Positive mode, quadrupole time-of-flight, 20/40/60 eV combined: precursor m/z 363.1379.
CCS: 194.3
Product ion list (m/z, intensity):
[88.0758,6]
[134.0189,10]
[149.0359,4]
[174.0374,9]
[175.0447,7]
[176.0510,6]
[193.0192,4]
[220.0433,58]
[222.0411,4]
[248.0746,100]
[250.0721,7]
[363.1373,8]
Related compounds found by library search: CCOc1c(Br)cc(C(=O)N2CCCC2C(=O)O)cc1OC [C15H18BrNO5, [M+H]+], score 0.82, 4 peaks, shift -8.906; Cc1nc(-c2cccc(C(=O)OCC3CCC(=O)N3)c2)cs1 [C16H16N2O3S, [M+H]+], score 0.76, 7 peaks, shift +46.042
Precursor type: [M+H]+
Elemental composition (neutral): C18H22N2O4S
What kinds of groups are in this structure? ester; amide; aniline nitrogen; benzene ring; morpholine; thiophene
Compound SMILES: CCOC(=O)c1cc2cc(NC(C)C(=O)N3CCOCC3)ccc2s1
